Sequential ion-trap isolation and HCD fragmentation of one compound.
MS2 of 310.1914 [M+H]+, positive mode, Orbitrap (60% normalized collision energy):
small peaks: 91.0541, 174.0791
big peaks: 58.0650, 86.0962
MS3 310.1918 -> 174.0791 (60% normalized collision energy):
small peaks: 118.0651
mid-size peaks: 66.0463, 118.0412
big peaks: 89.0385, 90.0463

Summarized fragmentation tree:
C19H24N3O+ -(C9H14N)-> C10H10N2O+
formula: C19H23N3O
class: Organoheterocyclic compounds > Benzopyrazoles > Indazoles
name: Benzydamine
smiles: CN(C)CCCOc1nn(Cc2ccccc2)c2ccccc12
